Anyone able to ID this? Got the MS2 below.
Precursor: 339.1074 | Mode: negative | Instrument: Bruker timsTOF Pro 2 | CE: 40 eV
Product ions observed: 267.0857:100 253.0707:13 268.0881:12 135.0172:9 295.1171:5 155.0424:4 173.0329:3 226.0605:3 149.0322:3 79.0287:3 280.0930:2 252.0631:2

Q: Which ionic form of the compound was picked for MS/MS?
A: [M-H]-
Q: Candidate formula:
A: C15H15F3N4O2
Q: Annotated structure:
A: CC(C)c1nc(C=Cc2cc(C(F)(F)F)nn2C)ncc1C(=O)O
